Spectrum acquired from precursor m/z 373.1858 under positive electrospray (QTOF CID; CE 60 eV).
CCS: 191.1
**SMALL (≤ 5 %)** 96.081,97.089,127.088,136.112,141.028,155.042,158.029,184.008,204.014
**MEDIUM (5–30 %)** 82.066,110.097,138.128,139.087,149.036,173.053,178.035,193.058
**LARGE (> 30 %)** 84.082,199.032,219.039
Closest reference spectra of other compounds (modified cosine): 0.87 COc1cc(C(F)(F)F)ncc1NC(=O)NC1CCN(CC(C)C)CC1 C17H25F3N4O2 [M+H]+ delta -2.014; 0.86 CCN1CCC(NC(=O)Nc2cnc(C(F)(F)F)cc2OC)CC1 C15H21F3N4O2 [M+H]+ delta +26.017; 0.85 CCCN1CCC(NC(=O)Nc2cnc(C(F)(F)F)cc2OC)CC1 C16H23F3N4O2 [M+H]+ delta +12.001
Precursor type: [M+H]+
Predicted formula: C17H23F3N4O2
Single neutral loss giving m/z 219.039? C9H18N2
What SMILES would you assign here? COc1cc(C(F)(F)F)ncc1NC(=O)NC1CCN(CC2CC2)CC1
Compound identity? 1-[1-(cyclopropylmethyl)piperidin-4-yl]-3-[4-methoxy-6-(trifluoromethyl)pyridin-3-yl]urea
